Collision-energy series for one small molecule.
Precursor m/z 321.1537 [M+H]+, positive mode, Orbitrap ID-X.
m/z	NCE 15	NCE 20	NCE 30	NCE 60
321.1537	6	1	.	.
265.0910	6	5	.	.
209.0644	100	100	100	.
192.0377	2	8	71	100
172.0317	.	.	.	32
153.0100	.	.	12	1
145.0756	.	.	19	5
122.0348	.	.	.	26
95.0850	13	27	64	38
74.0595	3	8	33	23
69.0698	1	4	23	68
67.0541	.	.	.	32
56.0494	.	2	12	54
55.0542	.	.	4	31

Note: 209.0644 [C6H8F3N4O+] is the top peak at low CE, replaced by 192.0377 [C6H5F3N3O+] once the energy is high.
1. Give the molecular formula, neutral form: C13H19F3N4O2
2. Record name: 1-(2,2-dimethyloxan-4-yl)-3-[1-(2,2,2-trifluoroethyl)-1H-pyrazol-3-yl]urea
3. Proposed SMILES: CC1(C)CC(NC(=O)Nc2ccn(CC(F)(F)F)n2)CCO1
